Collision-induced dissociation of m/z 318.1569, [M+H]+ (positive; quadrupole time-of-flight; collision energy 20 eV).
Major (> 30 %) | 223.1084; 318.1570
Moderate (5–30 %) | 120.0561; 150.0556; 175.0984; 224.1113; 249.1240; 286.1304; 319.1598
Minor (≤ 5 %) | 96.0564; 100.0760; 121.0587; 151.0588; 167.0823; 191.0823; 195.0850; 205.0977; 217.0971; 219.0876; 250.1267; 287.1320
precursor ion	C15H20N5O3+
fragments	223.1084 C11H15N2O3+; 150.0556 C8H8NO2+; 120.0561 C6H6N3+
formula	C15H19N5O3
rdbe	9
groups	amide; methoxy; pyrrolidine
name	5-[(2S,4R)-1-(2-cyclobutyl-1,3-oxazole-4-carbonyl)-4-methoxypyrrolidin-2-yl]-1H-1,2,4-triazole
smiles	n1cnc(C2CC(OC)CN2C(=O)c2coc(C3CCC3)n2)[nH]1
